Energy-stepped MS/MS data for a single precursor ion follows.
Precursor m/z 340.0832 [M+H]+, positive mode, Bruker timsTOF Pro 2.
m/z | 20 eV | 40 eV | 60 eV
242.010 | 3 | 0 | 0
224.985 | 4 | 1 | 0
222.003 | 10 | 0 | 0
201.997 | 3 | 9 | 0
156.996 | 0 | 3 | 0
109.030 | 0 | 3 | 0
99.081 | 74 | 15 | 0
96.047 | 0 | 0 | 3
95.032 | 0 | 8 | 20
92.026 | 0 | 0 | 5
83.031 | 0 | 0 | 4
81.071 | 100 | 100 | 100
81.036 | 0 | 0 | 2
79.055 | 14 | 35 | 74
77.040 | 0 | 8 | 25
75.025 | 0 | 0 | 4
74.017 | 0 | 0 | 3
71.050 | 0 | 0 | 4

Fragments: 99.081 C6H11O+, 81.071 C6H9+
Formula: C13H16F3NO4S
Smiles: C1CC(NS(=O)(=O)c2ccccc2OC(F)(F)F)CCCO1
